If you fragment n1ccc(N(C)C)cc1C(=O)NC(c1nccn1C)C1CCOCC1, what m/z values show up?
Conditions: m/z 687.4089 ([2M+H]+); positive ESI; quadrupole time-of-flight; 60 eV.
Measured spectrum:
s, > 30 %: 344.2084 [C18H26N5O2+], 179.1183 [C10H15N2O+] | m, 5–30 %: 262.1546 [C14H20N3O2+], 161.1076 [C10H13N2+], 149.1079 [C9H13N2+] | w, ≤ 5 %: 166.0982 [C8H12N3O+]
